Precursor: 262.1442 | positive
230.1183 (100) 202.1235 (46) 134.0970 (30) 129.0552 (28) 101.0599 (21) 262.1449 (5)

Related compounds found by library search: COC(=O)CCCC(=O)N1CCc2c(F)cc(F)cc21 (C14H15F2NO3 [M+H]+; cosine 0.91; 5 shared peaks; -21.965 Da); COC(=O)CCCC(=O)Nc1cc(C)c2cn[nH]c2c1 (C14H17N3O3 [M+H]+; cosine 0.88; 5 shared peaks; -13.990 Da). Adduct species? [M+H]+. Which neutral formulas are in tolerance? C15H19NO3 (+1.6 ppm), C9H20N5O2P (+5.6 ppm), C8H16FN7O2 (+7.6 ppm), C13H16FN5 (-7.9 ppm); 9 CHNOPSFCl formulas within 10 ppm. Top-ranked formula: C15H19NO3. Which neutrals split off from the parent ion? CH4O (methanol) to 230.1183. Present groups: ester, amide, methoxy, benzene ring. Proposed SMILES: COC(=O)CCCC(=O)N1CCc2cc(C)ccc21. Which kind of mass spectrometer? Bruker timsTOF Pro 2. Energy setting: 20 eV. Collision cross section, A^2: 159.1.
